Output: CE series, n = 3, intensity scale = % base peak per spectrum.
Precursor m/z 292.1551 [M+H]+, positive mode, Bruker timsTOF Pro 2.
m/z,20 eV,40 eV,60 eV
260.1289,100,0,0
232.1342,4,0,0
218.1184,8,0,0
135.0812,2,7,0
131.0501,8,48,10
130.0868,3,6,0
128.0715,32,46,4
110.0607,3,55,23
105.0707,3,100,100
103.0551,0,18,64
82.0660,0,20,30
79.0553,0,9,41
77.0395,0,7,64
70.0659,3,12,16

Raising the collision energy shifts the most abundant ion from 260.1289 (C15H18NO3+) to 105.0707 (C8H9+).
1. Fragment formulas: 260.1289 C15H18NO3+, 131.0501 C9H7O+, 128.0715 C6H10NO2+, 110.0607 C6H8NO+, 105.0707 C8H9+, 103.0551 C8H7+, 82.0660 C5H8N+, 79.0553 C6H7+
2. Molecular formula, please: C16H21NO4
3. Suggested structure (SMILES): c1c(COC)cccc1CC(=O)N1CCCC1CC(=O)O
